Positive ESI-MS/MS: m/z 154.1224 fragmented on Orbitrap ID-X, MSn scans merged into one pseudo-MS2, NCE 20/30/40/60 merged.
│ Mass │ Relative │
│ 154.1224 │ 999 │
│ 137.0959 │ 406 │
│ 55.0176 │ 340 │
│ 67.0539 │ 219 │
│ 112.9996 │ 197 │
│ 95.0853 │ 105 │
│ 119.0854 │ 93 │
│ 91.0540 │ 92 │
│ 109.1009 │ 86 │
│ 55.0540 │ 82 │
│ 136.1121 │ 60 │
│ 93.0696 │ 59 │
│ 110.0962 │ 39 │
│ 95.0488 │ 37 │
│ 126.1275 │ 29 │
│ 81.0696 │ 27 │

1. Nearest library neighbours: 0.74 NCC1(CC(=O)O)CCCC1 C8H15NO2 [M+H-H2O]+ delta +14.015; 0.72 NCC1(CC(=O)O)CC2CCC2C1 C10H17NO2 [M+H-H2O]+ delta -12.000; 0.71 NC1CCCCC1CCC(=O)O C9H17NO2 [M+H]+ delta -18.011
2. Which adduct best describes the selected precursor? [M+H-H2O]+
3. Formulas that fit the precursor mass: C9H17NO2 (-1.4 ppm)
4. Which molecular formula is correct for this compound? C9H17NO2
5. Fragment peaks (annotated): 137.0959 C9H13O+, 136.1121 C9H14N+, 119.0854 C9H11+, 109.1009 C8H13+, 95.0853 C7H11+, 67.0539 C5H7+, 55.0540 C4H7+, 55.0176 C3H3O+
6. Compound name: gabapentin
7. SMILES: NCC1(CC(=O)O)CCCCC1
